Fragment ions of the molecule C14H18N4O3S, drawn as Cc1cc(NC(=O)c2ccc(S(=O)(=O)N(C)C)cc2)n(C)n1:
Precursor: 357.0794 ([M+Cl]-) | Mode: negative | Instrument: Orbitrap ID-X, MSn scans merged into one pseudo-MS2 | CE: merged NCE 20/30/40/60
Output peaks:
mz,intensity,formula
41.998,4,CNO-
63.962,3,O2S-
64.970,4,HO2S-
76.032,2,C6H4-
108.012,10,C2H6NO2S-
138.067,3,C6H8N3O-
139.994,13,
141.001,16,C6H5O2S-
184.044,4,C8H10NO2S-
213.091,75,
321.102,100,C14H17N4O3S-
